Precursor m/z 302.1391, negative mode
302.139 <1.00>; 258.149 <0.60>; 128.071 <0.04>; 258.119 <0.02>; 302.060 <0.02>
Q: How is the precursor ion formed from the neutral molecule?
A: [M-H]-
Q: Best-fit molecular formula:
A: C17H21NO4
Q: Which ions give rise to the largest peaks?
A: 258.149 C16H20NO2-; 128.071 C6H10NO2-
Q: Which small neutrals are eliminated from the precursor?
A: CO2 (carbon dioxide) to 258.149
Q: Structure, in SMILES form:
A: C1(C(=O)O)CCCN(C(=O)C2Cc3cc(C)c(C)cc3O2)C1
Q: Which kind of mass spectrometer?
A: Orbitrap ID-X
Q: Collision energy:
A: NCE 20
